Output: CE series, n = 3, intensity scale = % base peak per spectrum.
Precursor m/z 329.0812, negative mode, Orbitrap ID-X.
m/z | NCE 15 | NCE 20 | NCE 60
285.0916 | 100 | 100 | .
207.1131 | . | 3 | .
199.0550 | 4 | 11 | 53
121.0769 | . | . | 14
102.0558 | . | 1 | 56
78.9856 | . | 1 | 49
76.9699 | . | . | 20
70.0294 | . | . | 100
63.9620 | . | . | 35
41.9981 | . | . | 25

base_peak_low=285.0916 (C12H17N2O4S-); base_peak_high=70.0294 (C3H4NO-)
{"adduct": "[M-H]-", "fragments": "285.0916 C12H17N2O4S-; 199.0550 C8H11N2O2S-; 121.0769 C7H9N2-; 102.0558 C4H8NO2-; 78.9856 CH3O2S-; 76.9699 CHO2S-; 70.0294 C3H4NO-; 63.9620 O2S-", "formula": "C13H18N2O6S", "smiles": "COC(C)(C(=O)O)C(=O)NCc1ccccc1NS(C)(=O)=O"}
